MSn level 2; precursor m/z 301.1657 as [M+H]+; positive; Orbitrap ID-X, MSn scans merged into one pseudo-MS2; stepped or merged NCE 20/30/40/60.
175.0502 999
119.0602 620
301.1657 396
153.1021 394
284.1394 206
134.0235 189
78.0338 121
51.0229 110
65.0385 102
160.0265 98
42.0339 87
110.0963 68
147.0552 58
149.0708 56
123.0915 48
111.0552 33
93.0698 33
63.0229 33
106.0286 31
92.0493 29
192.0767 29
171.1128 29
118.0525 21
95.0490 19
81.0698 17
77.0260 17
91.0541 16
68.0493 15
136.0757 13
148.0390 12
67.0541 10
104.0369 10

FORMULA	C16H20N4O2
PRECURSOR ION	C16H21N4O2+
SMILES	n1cc(-c2ccoc2C(=O)N2CC3CCCC3(N)C2)cn1C
